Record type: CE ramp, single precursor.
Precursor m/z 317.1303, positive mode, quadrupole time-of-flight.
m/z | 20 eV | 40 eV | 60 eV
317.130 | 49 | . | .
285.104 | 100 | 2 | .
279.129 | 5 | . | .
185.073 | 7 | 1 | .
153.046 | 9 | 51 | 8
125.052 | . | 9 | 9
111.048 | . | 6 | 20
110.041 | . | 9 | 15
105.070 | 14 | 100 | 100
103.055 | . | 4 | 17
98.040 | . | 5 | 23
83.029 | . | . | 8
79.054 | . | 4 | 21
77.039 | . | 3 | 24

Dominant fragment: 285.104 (C16H14FN2O2+) at low energy, 105.070 (C8H9+) at high energy.
Precursor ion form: [M+H]+
Which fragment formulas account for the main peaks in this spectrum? 285.104 C16H14FN2O2+, 153.046 C7H6FN2O+, 111.048 C6H6FN+, 110.041 C6H5FN+, 105.070 C8H9+, 103.055 C8H7+, 79.054 C6H7+, 77.039 C6H5+
Molecular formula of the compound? C17H17FN2O3
Q: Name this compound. methyl N-{2-fluoro-5-[2-(2-methylphenyl)acetamido]phenyl}carbamate
Top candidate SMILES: COC(=O)Nc1cc(NC(=O)Cc2ccccc2C)ccc1F
